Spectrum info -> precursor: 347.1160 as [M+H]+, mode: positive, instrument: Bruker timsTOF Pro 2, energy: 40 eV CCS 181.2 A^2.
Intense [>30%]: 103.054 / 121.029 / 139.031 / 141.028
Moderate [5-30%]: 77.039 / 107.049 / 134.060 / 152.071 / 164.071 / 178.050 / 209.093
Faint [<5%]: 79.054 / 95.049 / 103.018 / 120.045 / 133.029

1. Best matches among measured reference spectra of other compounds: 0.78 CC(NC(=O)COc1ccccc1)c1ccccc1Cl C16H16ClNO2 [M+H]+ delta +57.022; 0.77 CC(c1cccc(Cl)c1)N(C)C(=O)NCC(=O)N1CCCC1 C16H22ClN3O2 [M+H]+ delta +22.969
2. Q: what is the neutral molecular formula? C18H19ClN2O3
3. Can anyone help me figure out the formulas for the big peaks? 139.031 C8H8Cl+, 121.029 C7H5O2+, 103.054 C8H7+
4. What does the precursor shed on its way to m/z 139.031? C10H12N2O3
5. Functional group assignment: amide, benzene ring, aryl chloride
6. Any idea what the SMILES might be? CNC(=O)c1ccc(OCC(=O)NC(C)c2ccccc2Cl)cc1
7. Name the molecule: 4-({[1-(2-chlorophenyl)ethyl]carbamoyl}methoxy)-N-methylbenzamide
